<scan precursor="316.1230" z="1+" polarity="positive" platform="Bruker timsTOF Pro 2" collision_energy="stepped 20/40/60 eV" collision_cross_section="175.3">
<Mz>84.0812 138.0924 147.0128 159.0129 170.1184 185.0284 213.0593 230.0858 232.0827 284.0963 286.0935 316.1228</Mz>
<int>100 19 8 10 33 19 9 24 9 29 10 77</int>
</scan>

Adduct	[M+H]+
Formula	C14H19ClFN3O2
Smiles	COCCC(=O)N1CCC(Nc2ncc(Cl)cc2F)CC1
